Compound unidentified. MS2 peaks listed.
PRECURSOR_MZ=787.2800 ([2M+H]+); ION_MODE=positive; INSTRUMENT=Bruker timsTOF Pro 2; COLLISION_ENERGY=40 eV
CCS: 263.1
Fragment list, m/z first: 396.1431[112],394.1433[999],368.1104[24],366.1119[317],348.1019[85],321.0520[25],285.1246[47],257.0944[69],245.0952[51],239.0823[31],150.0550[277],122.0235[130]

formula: C18H23N3O5S
smiles: CCOc1ccc(NC(=O)c2cccnc2OCC)cc1S(=O)(=O)N(C)C
